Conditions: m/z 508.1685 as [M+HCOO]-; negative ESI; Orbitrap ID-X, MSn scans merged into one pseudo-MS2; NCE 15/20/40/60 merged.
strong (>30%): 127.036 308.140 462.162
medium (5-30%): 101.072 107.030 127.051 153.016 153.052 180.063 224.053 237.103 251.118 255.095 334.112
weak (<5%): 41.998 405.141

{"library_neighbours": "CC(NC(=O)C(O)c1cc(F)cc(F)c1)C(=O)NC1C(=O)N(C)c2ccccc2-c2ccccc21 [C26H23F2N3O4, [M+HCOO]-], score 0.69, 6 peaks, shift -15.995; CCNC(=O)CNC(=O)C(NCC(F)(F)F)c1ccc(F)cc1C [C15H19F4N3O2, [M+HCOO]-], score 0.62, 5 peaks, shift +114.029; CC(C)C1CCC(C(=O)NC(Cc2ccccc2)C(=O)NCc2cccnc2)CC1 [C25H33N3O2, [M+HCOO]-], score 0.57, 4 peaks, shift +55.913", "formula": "C26H23F2N3O3", "rdbe": "16", "class": "Organic acids and derivatives > Carboxylic acids and derivatives > Amino acids, peptides, and analogues", "smiles": "CC(NC(=O)Cc1cc(F)cc(F)c1)C(=O)NC1C(=O)N(C)c2ccccc2-c2ccccc21"}
